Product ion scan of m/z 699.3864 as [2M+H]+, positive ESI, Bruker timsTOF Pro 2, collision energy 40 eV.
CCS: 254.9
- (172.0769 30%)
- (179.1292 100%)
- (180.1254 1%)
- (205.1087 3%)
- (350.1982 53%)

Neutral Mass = 349.1903
Formula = C20H23N5O
Smiles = CCc1cccc2c(C(=O)N3CCC(Nc4cccnn4)CC3)c[nH]c12
